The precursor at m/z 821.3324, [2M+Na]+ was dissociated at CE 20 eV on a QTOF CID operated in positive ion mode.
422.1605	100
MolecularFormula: C20H22FN5O3.
